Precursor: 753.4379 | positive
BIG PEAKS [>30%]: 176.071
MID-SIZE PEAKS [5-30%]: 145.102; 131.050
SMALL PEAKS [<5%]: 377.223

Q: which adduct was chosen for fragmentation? [2M+H]+. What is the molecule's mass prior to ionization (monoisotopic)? 376.2151. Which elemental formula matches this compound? C24H28N2O2. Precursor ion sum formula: C48H57N4O4+. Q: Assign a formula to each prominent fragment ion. 176.071 C10H10NO2+, 145.102 C11H13+, 131.050 C9H7O+. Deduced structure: Cc1ccccc1C1CC(N(C(=O)c2ccc(CCC(N)=O)cc2)C2CC2)C1. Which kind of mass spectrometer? Bruker timsTOF Pro 2. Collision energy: 60 eV. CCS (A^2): 269.6.
